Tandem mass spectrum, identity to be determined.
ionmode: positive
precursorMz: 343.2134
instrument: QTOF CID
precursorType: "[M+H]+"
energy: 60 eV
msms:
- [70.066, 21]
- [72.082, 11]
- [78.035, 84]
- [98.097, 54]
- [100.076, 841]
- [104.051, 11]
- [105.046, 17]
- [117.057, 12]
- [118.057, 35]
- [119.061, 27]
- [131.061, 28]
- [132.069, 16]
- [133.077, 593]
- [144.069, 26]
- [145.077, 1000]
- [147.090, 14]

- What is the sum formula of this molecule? C19H26N4O2
- Structure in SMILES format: Cc1nc2ccccn2c1CN1CCCCC1C(=O)N1CCOCC1
